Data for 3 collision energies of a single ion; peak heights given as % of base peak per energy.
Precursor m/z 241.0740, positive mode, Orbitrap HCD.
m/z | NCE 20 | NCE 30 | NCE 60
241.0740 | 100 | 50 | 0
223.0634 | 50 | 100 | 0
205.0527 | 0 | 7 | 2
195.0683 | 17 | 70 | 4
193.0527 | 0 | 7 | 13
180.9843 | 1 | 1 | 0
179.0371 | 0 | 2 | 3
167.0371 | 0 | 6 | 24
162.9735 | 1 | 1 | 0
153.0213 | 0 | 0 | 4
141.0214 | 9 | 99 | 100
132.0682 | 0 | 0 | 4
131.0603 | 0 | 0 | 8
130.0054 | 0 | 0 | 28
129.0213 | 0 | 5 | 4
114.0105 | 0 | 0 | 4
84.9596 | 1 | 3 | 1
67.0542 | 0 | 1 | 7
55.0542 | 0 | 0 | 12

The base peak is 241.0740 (C11H14ClN2O2+) when the collision energy is low and 141.0214 (C6H6ClN2+) when it is high.
Which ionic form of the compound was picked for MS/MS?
[M+H]+
What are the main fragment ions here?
223.0634 C11H12ClN2O+; 195.0683 C10H12ClN2+; 193.0527 C10H10ClN2+; 167.0371 C8H8ClN2+; 141.0214 C6H6ClN2+; 55.0542 C4H7+
Chemical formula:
C11H13ClN2O2
Q: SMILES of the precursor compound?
O=C(O)C1CCN(c2ccc(Cl)cn2)CC1
What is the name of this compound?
1-(5-chloropyridin-2-yl)piperidine-4-carboxylic acid
